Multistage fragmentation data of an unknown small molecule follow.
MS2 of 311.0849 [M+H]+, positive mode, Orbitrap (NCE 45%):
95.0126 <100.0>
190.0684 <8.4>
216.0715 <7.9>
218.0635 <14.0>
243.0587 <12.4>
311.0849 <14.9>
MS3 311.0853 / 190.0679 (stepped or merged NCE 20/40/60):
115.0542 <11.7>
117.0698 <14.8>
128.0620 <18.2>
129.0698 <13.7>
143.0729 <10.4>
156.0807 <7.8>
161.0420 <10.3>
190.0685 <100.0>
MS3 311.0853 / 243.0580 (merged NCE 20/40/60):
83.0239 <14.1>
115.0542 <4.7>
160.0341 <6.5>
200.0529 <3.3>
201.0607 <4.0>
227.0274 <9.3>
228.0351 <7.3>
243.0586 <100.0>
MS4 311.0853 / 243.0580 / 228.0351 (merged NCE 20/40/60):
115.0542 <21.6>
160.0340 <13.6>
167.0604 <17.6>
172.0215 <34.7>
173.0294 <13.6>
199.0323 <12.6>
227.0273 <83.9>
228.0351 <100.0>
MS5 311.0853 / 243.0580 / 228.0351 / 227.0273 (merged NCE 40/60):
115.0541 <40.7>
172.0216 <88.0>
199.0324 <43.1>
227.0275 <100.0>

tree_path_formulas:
C17H15N2O2S+, minus C4H4O gives C13H11N2OS+, minus CH3 gives C12H8N2OS+, minus H gives C12H7N2OS+
- Give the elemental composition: C17H14N2O2S
- Any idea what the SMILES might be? Cn1c2c(sc1=NC(=O)c1ccco1)CCc1ccccc1-2
